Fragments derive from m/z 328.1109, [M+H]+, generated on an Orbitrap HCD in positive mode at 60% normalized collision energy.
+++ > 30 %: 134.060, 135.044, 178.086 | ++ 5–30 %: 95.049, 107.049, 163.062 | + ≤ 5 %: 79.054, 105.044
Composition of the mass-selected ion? C17H18N3O2S+
Determine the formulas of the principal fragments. 178.086 C10H12NO2+, 163.062 C9H9NO2+, 135.044 C8H7O2+, 134.060 C8H8NO+, 107.049 C7H7O+, 95.049 C6H7O+, 79.054 C6H7+
Diagnostic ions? 135.044 = methylenedioxybenzyl or methoxybenzoyl
Anyone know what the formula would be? C17H17N3O2S
Equivalents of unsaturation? 11
Any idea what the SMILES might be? n1(CCNC(=O)c2ccccc2OC)ccc(-c2cccs2)n1
